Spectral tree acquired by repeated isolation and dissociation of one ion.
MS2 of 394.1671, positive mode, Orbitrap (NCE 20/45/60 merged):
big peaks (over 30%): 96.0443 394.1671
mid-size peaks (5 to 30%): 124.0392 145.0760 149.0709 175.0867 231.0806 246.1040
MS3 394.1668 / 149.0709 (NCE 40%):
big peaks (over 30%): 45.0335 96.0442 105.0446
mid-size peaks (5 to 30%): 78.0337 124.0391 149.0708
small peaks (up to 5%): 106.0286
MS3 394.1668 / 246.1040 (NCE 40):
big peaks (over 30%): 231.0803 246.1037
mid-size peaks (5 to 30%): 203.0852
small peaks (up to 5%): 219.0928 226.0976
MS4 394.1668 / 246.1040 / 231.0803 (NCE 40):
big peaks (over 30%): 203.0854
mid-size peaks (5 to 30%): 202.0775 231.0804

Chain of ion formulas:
C21H21FN5O2+, minus C13H12FN3O gives C8H9N2O+
C21H21FN5O2+, minus C8H8N2O gives C13H13FN3O+, minus CH3 gives C12H10FN3O+
ADDUCT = [M+H]+
FORMULA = C21H20FN5O2
SMILES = COc1ccc(-c2ncnc(N3CCN(C(=O)c4ccccn4)CC3)c2F)cc1
